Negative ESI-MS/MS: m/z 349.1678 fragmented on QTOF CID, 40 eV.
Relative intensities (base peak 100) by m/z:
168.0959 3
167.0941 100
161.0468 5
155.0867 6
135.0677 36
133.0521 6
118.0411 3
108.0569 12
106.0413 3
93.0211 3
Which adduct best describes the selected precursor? [M-H]-. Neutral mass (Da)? 350.1743. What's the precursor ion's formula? C20H21N4O2-. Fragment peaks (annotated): 167.0941 C7H11N4O-, 161.0468 C7H5N4O-, 155.0867 C12H11-, 135.0677 C6H7N4-, 133.0521 C6H5N4-, 118.0411 C6H4N3-, 108.0569 C5H6N3-. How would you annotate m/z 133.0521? C6H5N4-. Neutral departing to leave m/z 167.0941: C13H10O. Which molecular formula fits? C20H22N4O2. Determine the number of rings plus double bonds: 12. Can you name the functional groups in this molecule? amide; methoxy; benzene ring; pyrrolidine. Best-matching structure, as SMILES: COC1CC(c2ncn[nH]2)N(C(=O)C(C)c2ccc3ccccc3c2)C1. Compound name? 1-[(2S,4R)-4-methoxy-2-(1H-1,2,4-triazol-5-yl)pyrrolidin-1-yl]-2-(naphthalen-2-yl)propan-1-one.
